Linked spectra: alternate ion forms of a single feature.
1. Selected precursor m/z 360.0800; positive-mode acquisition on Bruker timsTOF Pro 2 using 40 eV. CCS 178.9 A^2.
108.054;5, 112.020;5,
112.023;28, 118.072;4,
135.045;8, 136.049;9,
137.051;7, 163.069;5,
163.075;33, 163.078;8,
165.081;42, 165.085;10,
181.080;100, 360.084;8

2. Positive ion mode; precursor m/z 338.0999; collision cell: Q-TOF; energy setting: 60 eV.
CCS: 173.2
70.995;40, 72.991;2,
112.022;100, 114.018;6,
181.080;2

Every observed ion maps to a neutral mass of 337.0908 from 360.0800 as [M+Na]+, 337.0926 from 338.0999 as [M+H]+.
{"formula": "C15H19N3O2S2", "fragments": "from the [M+Na]+ precursor, 181.080 C9H13N2S+; 112.023 C5H6NS+", "smiles": "CCOC(=O)c1csc(C2CCCN2Cc2csc(C)n2)n1", "name": "ethyl 2-{1-[(2-methyl-1,3-thiazol-4-yl)methyl]pyrrolidin-2-yl}-1,3-thiazole-4-carboxylate"}
